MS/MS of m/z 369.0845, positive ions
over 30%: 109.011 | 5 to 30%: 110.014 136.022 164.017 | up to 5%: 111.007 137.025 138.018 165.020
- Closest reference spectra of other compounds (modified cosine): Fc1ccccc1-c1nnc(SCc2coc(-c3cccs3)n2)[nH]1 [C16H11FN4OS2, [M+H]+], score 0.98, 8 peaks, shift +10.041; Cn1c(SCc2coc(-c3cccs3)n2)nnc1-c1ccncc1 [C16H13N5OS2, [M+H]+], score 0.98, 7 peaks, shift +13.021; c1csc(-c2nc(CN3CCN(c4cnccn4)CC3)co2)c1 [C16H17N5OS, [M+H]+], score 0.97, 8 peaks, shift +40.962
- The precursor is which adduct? [M+H]+
- Formula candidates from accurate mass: C18H16N4OS2 (+1.8 ppm), C17H20O5S2 (+5.5 ppm), C10H15ClF2N8OS (+7.1 ppm), C16H7F3N8 (+7.2 ppm), C18H13FN4O2S (+7.9 ppm); 157 CHNOPSFCl formulas within 10 ppm
- Assigned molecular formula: C18H16N4OS2
- Which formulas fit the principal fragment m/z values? 164.017 C8H6NOS+; 136.022 C7H6NS+
- Structure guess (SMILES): Cc1cccc(-c2nnc(SCc3coc(-c4cccs4)n3)n2C)c1
- Instrument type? Bruker timsTOF Pro 2
- Collision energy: 40 eV
- Collision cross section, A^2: 188.6
